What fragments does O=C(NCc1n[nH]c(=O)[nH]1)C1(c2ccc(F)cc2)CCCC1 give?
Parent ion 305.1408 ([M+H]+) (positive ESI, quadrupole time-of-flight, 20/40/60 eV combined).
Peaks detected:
{109.0452, 100%} = C7H6F+, {163.0926, 75%} = C11H12F+, {305.1419, 6%} = C15H18FN4O2+, {115.0619, 5%} = C3H7N4O+,
{83.0292, 3%}, {98.0348, 2%} = C3H4N3O+
CCS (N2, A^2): 173.9
